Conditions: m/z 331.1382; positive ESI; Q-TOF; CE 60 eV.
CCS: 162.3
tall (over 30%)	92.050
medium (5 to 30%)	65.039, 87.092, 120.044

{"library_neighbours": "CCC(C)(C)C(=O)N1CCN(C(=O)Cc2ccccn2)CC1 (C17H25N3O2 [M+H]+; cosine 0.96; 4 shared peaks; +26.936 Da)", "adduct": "[M+H]+", "neutral_mass": "330.1304", "formula": "C14H17F3N4O2", "precursor_ion": "C14H18F3N4O2+", "fragments": "120.044 C7H6NO+, 92.050 C6H6N+, 87.092 C4H11N2+", "rdbe": "7", "name": "4-[2-(pyridin-2-yl)acetyl]-N-(2,2,2-trifluoroethyl)piperazine-1-carboxamide", "smiles": "O=C(Cc1ccccn1)N1CCN(C(=O)NCC(F)(F)F)CC1"}
